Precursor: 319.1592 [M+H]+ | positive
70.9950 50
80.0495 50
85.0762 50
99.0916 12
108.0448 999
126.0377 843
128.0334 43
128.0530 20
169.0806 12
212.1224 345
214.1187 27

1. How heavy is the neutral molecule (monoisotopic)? 318.1514
2. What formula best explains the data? C16H22N4OS
3. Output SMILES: CCc1nc(CN2CCN(C(=O)c3c[nH]cc3C)CC2)cs1
4. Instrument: Bruker timsTOF Pro 2
5. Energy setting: 40 eV
6. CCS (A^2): 179.4
